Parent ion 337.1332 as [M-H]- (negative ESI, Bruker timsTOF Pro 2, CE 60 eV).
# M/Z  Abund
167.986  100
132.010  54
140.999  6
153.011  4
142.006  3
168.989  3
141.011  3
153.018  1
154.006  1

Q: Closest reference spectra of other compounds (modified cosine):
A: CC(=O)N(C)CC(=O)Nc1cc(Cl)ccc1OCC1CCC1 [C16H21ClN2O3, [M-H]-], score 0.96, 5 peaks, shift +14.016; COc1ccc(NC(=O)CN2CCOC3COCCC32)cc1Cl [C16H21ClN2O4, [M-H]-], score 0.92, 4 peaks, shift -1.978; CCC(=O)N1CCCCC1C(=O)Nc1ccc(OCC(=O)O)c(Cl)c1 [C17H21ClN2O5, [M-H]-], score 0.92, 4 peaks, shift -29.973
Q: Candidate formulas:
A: C10H23ClN8OS (+0.2 ppm), C17H23ClN2O3 (+2.2 ppm), C23H18N2O (-4.2 ppm); 55 CHNOPSFCl formulas within 10 ppm
Q: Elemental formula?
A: C17H23ClN2O3
Q: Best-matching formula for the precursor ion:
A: C17H22ClN2O3-
Q: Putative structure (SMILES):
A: CN(C(=O)Nc1cc(Cl)ccc1OCC1CCOC1)C1CCC1
